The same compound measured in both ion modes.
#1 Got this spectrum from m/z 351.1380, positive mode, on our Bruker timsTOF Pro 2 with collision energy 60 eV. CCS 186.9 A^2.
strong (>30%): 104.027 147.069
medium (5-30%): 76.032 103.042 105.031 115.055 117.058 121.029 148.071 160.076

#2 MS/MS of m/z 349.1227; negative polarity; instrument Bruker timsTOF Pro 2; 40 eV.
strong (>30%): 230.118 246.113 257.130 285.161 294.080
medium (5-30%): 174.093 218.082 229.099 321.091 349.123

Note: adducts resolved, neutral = 350.1307 from 351.1380 as [M+H]+, 350.1300 from 349.1227 as [M-H]-.
What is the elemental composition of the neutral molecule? C17H22N2O4S. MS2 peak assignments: from the [M-H]- precursor, 321.091 C15H17N2O4S-; 294.080 C14H16NO4S-; 230.118 C14H16NO2-; 174.093 C11H12NO-. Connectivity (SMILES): O=C(c1ccc(S(=O)(=O)NC2CC2)cc1)N1CCOCC12CCC2.
